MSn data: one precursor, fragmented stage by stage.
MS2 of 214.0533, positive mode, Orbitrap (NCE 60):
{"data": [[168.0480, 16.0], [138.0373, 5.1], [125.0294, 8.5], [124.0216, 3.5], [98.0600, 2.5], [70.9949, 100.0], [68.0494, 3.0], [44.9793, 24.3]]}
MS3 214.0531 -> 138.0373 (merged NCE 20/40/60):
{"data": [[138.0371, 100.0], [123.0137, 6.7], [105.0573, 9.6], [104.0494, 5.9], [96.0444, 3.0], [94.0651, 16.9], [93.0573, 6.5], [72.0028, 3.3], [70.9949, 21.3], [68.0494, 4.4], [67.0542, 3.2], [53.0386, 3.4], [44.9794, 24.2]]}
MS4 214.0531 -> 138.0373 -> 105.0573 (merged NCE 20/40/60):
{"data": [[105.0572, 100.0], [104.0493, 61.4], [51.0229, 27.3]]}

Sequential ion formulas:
C9H12NO3S+ -(C2H4O3)-> C7H8NS+ -(HS)-> C7H7N+
Adduct	[M+H]+
Formula	C9H11NO3S
Smiles	O=C(O)Cc1csc(C2CCOC2)n1
